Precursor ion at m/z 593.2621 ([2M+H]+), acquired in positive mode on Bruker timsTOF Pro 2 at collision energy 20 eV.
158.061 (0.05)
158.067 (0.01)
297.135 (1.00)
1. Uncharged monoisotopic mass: 296.1273
2. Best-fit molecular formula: C16H16N4O2
3. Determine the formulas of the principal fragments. 297.135 C16H17N4O2+; 158.061 C10H8NO+
4. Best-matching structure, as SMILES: Cc1ccc2cc(C(=O)NCc3nnc(C4CC4)o3)[nH]c2c1
